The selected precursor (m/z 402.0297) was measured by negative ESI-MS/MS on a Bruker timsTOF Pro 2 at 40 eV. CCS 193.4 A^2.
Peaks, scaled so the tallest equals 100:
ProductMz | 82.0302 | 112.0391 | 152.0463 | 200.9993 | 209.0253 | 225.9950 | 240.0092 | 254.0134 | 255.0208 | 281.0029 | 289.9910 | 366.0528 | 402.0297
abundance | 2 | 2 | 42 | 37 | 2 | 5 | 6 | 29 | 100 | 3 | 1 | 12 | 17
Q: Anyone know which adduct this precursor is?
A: [M-H]-
Q: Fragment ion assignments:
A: 366.0528 C16H11F3N3O2S-; 255.0208 C11H6F3N2S-; 240.0092 C11H5F3NS-
Q: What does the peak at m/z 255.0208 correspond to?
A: C11H6F3N2S-
Q: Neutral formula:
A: C16H13ClF3N3O2S
Q: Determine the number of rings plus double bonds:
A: 10
Q: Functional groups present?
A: amide, lactam, benzene ring, thiazole, trifluoromethyl, aryl chloride
Q: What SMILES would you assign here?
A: O=C1CCC(C(=O)Nc2ncc(Cc3cc(C(F)(F)F)ccc3Cl)s2)N1
